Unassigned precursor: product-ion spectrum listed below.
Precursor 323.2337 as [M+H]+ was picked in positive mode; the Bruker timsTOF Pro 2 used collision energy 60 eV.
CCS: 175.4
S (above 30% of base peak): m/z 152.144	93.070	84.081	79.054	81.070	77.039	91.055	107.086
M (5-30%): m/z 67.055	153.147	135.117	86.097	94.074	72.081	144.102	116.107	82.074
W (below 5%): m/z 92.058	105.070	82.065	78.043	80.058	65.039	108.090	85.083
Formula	C18H30N2O3
Smiles	COCC(=O)NC(C(=O)N1CCCC2(CC=CCC2)C1)C(C)C
